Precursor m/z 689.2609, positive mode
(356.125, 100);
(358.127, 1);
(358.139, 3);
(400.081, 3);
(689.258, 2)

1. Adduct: [2M+Na]+
2. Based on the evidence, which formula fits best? C16H19F4NO2
3. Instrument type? Bruker timsTOF Pro 2
4. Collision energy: stepped 20/40/60 eV
5. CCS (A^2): 253.9
